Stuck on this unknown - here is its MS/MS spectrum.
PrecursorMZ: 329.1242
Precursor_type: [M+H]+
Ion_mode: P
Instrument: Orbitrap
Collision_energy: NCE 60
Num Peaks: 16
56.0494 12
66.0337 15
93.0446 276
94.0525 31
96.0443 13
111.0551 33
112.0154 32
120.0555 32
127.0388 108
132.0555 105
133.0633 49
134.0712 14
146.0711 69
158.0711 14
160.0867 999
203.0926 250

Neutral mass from [M+H]+: 329.1242 - 1.0073 = 328.1169 Da.
At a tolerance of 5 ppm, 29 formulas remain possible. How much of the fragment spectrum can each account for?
C16H16N4O4 -0.7 ppm, 100%
C11H17ClN8O2 +1.9 ppm, 100%
C10H17N8O3P +2.4 ppm, 100%
C13H17FN4O5 -4.2 ppm, 100%
Result: C16H16N4O4 (-0.7 ppm, RDBE 11). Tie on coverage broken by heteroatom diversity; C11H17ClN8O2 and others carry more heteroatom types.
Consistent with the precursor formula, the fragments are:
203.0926 C10H11N4O+, loss of C6H6O3
160.0867 C9H10N3+, loss of C7H7NO4
146.0711 C8H8N3+, loss of C8H9NO4
132.0555 C7H6N3+, loss of C9H11NO4
127.0388 C6H7O3+, loss of C10H10N4O
Candidate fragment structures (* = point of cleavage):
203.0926 *C(=O)NCCCc1nnc2ccccn12
160.0867 *CCCc1nnc2ccccn12
146.0711 *CCc1nnc2ccccn12
132.0555 *Cc1nnc2ccccn12
Conclusion: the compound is COc1coc(C(=O)NCCCc2nnc3ccccn23)cc1=O, formula C16H16N4O4.
